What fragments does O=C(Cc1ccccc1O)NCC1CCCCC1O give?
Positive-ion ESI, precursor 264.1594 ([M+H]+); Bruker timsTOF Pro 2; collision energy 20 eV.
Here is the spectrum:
246.1496, 100 "C15H20NO2+" | 112.1124, 70 "C7H14N+" | 107.0498, 20 "C7H7O+" |
95.0858, 12 "C7H11+" | 264.1592, 10 "C15H22NO3+" | 152.0717, 9 "C8H10NO2+" |
164.0720, 7 "C9H10NO2+" | 135.0445, 6 "C8H7O2+"
Ion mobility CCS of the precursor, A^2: 162.4
